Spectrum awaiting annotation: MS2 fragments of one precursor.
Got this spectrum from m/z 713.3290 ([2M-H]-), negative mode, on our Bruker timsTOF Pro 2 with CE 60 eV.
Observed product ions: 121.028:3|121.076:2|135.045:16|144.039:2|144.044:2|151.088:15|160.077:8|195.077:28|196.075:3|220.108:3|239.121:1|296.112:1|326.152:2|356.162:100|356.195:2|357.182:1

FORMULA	C19H23N3O4
SMILES	C1COC(c2cccc(O)c2)CN1C(=O)c1cn(C)nc1C1CCOC1
